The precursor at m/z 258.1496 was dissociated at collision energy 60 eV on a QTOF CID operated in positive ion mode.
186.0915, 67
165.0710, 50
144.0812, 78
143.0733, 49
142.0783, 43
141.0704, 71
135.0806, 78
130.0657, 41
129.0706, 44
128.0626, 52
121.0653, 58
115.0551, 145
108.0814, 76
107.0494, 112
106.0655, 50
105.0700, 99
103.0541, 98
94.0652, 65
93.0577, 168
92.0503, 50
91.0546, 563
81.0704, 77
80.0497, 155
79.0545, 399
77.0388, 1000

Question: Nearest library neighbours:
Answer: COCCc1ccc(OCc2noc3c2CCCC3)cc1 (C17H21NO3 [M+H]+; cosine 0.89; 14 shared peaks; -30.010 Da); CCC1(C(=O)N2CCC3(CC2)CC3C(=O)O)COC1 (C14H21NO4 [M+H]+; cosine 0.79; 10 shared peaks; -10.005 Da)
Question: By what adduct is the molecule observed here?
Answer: [M+H]+
Question: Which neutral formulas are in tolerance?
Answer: C13H20FNO3 (-1.5 ppm), C8H21ClFN5O (+1.8 ppm), C7H21FN5O2P (+2.5 ppm), C16H19NO2 (+2.9 ppm), C6H17F2N7O2 (+4.5 ppm); 12 CHNOPSFCl formulas within 10 ppm
Question: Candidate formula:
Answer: C16H19NO2
Question: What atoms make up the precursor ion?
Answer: C16H20NO2+
Question: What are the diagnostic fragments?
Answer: 77.0388 = phenyl
Question: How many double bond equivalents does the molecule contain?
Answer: 8
Question: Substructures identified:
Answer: benzene ring
Question: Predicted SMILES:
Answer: C(Oc1cc(C)cc(C)c1)c1noc2c1CCCC2
